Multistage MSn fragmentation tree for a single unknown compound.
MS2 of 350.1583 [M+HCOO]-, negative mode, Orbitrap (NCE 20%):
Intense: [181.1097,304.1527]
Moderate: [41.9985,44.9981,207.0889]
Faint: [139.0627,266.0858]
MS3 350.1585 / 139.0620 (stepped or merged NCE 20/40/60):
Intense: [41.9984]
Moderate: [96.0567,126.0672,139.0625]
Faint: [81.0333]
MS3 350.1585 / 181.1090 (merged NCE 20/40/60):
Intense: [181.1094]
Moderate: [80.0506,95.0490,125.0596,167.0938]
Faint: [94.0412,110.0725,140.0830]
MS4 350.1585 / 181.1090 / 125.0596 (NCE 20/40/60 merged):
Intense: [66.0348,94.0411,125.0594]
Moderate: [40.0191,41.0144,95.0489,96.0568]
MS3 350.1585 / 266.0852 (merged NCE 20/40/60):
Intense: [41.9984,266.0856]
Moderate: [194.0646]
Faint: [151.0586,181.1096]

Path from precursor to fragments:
C14H20N7O4-, minus C9H13N3O3 gives C5H7N4O-
C14H20N7O4-, minus C6H7N3O3 gives C8H13N4O-, minus C3H6N gives C5H7N3O-
- Molecular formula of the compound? C13H19N7O2
- Give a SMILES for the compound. COCc1nc2n(n1)CC(NC(=O)Nc1cnn(C)c1)CC2
